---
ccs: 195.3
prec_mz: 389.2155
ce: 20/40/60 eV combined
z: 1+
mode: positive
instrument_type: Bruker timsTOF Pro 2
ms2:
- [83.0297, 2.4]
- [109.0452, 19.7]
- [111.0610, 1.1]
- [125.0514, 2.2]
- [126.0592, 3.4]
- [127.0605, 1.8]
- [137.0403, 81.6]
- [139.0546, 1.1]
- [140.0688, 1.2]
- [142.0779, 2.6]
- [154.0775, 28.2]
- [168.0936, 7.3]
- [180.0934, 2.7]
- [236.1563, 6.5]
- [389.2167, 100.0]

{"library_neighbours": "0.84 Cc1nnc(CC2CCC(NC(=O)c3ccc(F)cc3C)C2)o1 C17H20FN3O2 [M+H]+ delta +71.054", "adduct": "[M+H]+", "candidate_formulas": "C16H32N6OS2 (+0.8 ppm), C21H26F2N4O (+1.9 ppm), C15H28N6O6 (+3.1 ppm), C18H30F2N4OS (-6.7 ppm), C20H28N4O4 (-7.3 ppm); 69 CHNOPSFCl formulas within 10 ppm", "formula": "C21H26F2N4O", "fragments": "154.0775 C7H9FN3+; 137.0403 C8H6FO+; 109.0452 C7H6F+", "smiles": "CCc1ncnc(N2CCC(C(C)NC(=O)c3ccc(F)c(C)c3)CC2)c1F", "name": "N-[(1R)-1-[1-(6-ethyl-5-fluoropyrimidin-4-yl)piperidin-4-yl]ethyl]-4-fluoro-3-methylbenzamide"}
